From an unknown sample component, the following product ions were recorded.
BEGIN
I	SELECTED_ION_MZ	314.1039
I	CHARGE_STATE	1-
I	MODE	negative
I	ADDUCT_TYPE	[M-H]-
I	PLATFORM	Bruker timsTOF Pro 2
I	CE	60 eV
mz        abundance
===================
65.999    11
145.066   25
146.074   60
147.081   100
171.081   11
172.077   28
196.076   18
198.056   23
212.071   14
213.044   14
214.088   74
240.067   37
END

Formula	C17H17NO5
Smiles	CC1(C)Cc2ccc(C(=O)NCc3ccc(C(=O)O)o3)cc2O1
